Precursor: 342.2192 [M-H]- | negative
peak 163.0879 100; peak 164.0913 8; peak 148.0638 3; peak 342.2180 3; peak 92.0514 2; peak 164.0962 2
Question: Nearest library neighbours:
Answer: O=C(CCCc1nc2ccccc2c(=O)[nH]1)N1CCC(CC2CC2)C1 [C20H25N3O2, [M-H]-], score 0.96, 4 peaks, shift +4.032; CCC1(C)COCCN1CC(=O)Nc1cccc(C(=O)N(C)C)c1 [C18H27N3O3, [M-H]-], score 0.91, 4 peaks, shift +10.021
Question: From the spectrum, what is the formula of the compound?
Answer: C20H29N3O2
Question: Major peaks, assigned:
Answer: 163.0879 C9H11N2O-
Question: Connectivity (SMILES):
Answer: Cc1nc(C(=O)N(C)C)ccc1C(=O)NC1CC2CCC1(C)C2(C)C
Question: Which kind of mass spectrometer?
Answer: Bruker timsTOF Pro 2
Question: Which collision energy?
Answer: 40 eV
Question: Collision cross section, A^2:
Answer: 195.1
